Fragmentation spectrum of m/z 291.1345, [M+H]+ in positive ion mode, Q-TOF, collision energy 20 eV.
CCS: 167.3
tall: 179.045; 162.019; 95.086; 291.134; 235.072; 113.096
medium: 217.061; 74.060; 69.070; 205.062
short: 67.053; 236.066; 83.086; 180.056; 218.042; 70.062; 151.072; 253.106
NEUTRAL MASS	290.1267
PRECURSOR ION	C15H19N2O4+
FRAGMENTS	235.072 C11H11N2O4+; 217.061 C11H9N2O3+; 179.045 C8H7N2O3+; 162.019 C8H4NO3+; 113.096 C7H13O+; 95.086 C7H11+; 74.060 C3H8NO+; 69.070 C5H9+
FORMULA	C15H18N2O4
RDBE	8
GROUPS	amide; benzene ring
SMILES	CC1(C)CC(NC(=O)c2cccc3oc(=O)[nH]c23)CCO1
